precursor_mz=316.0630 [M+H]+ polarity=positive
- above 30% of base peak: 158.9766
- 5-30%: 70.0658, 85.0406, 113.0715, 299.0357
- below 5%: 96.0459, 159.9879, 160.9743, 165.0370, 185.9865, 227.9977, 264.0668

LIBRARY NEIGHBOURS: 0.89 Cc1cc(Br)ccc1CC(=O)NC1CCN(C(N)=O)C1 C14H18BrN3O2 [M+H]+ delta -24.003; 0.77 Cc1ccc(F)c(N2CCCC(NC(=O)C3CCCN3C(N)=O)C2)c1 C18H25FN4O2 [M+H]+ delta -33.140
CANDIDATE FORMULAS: C13H15Cl2N3O2 (+5.1 ppm), C7H13F4NO8 (-6.4 ppm), C12H12F2N3O3P (-8.6 ppm); 60 CHNOPSFCl formulas within 10 ppm
FORMULA: C13H15Cl2N3O2
PRECURSOR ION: C13H16Cl2N3O2+
FRAGMENTS: 299.0357 C13H13Cl2N2O2+, 158.9766 C7H5Cl2+, 113.0715 C5H9N2O+, 85.0406 C3H5N2O+, 70.0658 C4H8N+
DIAGNOSTIC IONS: 70.0658 = pyrrolinium (proline/pyrrolidine immonium)
SMILES: NC(=O)N1CCC(NC(=O)Cc2cccc(Cl)c2Cl)C1
INSTRUMENT: Bruker timsTOF Pro 2
COLLISION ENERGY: 40 eV
CCS: 166.0
